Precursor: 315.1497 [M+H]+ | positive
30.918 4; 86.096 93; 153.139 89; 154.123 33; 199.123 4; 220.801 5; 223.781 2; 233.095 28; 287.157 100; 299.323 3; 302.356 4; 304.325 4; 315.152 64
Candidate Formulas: C13H19F5N2O (+2.1 ppm), C10H21ClF2N6O (-2.9 ppm), C13H22N4O3S (+3.7 ppm), C11H19FN8S (-4.2 ppm), C11H24F2N4S2 (+4.4 ppm); 40 CHNOPSFCl formulas within 10 ppm
Formula: C13H22N4O3S
Precursor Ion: C13H23N4O3S+
Name: 3,3-dimethyl-4-[(1-methyl-1H-pyrazol-4-yl)sulfonyl]-1-propylpiperazin-2-one
Smiles: CCCN1CCN(S(=O)(=O)c2cnn(C)c2)C(C)(C)C1=O
Instrument: Bruker timsTOF Pro 2
Collision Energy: 20 eV
Ccs: 257.7
